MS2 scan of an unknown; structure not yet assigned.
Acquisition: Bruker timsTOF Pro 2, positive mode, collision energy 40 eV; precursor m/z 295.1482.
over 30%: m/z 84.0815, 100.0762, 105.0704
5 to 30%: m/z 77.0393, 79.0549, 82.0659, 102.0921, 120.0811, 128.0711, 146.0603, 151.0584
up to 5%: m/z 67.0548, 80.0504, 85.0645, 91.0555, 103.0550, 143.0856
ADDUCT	[M+H]+
FORMULA	C15H22N2O2S
SMILES	CSCc1cccc(CNC(=O)N2CCCC(O)C2)c1
NAME	3-hydroxy-N-({3-[(methylsulfanyl)methyl]phenyl}methyl)piperidine-1-carboxamide
